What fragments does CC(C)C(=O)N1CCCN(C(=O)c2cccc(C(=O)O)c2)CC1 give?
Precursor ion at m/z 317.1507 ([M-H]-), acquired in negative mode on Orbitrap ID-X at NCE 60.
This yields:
above 30% of base peak: 41.9981 [CNO-]; 44.9977 [CHO2-]; 70.0657 [C4H8N-]; 85.0654 [C5H9O-]; 112.0764 [C6H10NO-]; 120.0450 [C7H6NO-]
5-30%: 68.0502 [C4H6N-]; 86.0606 [C4H8NO-]; 119.0496; 146.0607 [C9H8NO-]
